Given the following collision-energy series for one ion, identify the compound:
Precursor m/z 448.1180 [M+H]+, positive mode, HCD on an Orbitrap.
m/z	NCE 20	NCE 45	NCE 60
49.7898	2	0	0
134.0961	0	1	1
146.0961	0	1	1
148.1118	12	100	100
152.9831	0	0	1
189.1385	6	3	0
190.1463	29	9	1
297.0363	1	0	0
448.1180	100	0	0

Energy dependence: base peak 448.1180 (C21H26N3O2S3+) at low CE -> 148.1118 (C10H14N+) at high CE.
fragments	190.1463 C12H18N2+; 148.1118 C10H14N+
formula	C21H25N3O2S3
smiles	Cc1nc(-c2cc(S(=O)(=O)N3CCN(c4cccc(C)c4C)CC3)c(C)s2)cs1
name	1-(2,3-DIMETHYLPHENYL)-4-{[2-METHYL-5-(2-METHYL-1,3-THIAZOL-4-YL)THIOPHEN-3-YL]SULFONYL}PIPERAZINE
